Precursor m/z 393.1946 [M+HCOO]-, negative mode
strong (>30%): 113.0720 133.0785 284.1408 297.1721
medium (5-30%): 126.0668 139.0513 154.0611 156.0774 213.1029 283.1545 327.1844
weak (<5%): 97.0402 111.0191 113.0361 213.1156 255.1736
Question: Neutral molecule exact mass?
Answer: 348.1962
Question: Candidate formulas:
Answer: C9H27F2N8O2P (+0.4 ppm), C18H25FN4O2 (+0.7 ppm), C19H29N2O2P (-0.8 ppm), C13H28N6O3S (+5.9 ppm); 32 CHNOPSFCl formulas within 10 ppm
Question: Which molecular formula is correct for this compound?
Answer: C18H25FN4O2
Question: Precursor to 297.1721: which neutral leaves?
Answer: C2H5FO3
Question: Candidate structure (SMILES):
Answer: Cc1ccc2c(CCNC(=O)NC(C)C(=O)NCCF)cn(C)c2c1
Question: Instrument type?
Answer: Bruker timsTOF Pro 2
Question: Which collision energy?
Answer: 40 eV
Question: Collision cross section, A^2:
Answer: 195.6
